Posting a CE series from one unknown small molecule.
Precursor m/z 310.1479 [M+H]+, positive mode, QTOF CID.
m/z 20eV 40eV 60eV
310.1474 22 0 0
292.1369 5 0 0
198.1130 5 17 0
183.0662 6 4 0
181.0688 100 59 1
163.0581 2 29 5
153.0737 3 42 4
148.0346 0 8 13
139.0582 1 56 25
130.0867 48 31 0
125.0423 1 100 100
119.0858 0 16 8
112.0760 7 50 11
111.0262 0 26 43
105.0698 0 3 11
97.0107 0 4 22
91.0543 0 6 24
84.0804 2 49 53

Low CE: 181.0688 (C10H13OS+) most intense. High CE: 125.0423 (C7H9S+) most intense.
{"formula": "C16H23NO3S", "smiles": "Cc1cc(CCCC(=O)N2CCCC(C(=O)O)C2)c(C)s1", "name": "1-[4-(2,5-dimethylthiophen-3-yl)butanoyl]piperidine-3-carboxylic acid"}
